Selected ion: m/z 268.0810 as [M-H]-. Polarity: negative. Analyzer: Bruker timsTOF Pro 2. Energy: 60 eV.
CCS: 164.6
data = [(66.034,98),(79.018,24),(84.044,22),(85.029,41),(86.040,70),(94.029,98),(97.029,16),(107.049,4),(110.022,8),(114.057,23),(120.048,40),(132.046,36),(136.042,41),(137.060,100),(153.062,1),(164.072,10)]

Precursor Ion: C10H13F3NO4-
Formula: C10H14F3NO4
Name: 5-[(4,4,4-trifluorobutyl)carbamoyl]oxolane-2-carboxylic acid
Smiles: O=C(O)C1CCC(C(=O)NCCCC(F)(F)F)O1
